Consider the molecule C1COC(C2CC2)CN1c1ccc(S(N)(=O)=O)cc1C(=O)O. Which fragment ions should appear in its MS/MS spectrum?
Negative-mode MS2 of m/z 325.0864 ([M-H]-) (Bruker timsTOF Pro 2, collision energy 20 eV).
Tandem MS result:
# abundant, >30%
172.0074, 281.0964
# less abundant, 5-30%
211.0543
# low abundance, <5%
169.0192, 197.0379
Collision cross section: 178.9
